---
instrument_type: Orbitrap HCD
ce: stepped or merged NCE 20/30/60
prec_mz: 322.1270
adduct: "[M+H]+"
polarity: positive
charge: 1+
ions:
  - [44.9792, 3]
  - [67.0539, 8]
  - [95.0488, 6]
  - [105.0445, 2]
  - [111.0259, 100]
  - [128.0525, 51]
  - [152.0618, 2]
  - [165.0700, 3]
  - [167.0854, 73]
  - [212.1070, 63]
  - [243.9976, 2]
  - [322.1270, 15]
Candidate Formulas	C11H19F4NO5 (-0.7 ppm), C8H22F2N5O2PS (-0.8 ppm), C20H19NOS (+3.1 ppm), C10H23ClF2N3O2P (+4.0 ppm), C14H21F2NO3S (-4.0 ppm); 22 CHNOPSFCl formulas within 5 ppm
Formula	C20H19NOS
Groups	amide, benzene ring, thiophene
Smiles	O=C(Cc1ccc(-c2ccccc2)cc1)NCCc1cccs1
